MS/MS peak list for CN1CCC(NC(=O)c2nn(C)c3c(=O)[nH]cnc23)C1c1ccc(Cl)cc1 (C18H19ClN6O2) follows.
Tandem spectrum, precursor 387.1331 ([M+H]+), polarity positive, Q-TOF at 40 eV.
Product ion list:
major [30-100%] | 177.042 [C7H5N4O2+], 194.074 [C11H13ClN+]
moderate [5-30%] | 151.031 [C9H8Cl+]
minor [0-5%] | 159.105 [C11H13N+], 192.058 [C11H11ClN+], 208.083 [C8H10N5O2+], 180.058 [C10H11ClN+], 116.062 [C9H8+], 115.055 [C9H7+]
CCS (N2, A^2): 197.2
